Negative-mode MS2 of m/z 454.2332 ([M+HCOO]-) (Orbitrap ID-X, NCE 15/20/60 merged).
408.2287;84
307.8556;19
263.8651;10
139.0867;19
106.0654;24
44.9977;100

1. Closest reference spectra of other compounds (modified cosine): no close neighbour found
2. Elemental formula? C24H31N3O3
3. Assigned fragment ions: 139.0867 C7H11N2O-, 106.0654 C7H8N-
4. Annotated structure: COc1ccc(CCNC(=O)C2CCN(CC(=O)Nc3ccc(C)cc3)CC2)cc1
